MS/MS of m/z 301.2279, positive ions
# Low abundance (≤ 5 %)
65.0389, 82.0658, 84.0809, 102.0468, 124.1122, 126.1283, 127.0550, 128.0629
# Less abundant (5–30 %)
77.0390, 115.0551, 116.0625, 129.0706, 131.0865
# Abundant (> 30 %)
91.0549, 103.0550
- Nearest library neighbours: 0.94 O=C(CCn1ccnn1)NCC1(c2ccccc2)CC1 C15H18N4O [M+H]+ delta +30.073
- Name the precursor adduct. [M+H]+
- Formula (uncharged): C19H28N2O
- What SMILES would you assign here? CCCN1CCC(CNC(=O)C2(c3ccccc3)CCC2)C1
- Instrument: Bruker timsTOF Pro 2
- Collision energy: 60 eV
- Collision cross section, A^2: 173.5
